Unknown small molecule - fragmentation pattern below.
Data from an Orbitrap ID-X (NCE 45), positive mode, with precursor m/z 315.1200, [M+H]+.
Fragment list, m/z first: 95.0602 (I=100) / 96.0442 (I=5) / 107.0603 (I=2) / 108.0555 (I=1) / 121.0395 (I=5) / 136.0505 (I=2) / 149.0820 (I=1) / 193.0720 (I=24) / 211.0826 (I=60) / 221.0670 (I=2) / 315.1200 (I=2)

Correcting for [M+H]+, the parent compound comes out at 315.1200 - 1.0073 = 314.1127 Da.
There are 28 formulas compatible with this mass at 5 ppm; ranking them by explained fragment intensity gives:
C14H14N6O3 0.0 ppm, 100%
C9H15ClN10O +2.7 ppm, 100%
C11H15FN6O4 -3.7 ppm, 100%
C14H22N2O2S2 +1.4 ppm, 98%
Result: C14H14N6O3 (0.0 ppm, RDBE 11). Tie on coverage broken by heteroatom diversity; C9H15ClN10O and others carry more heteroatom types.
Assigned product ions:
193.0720 C8H9N4O2+, loss of C6H6N2O
121.0395 C6H5N2O+, loss of C8H10N4O2
95.0602 C5H7N2+, loss of C9H8N4O3
Correct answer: Cn1c(=O)c2c(ncn2CC(=O)Nc2ccncc2)n(C)c1=O with formula C14H14N6O3
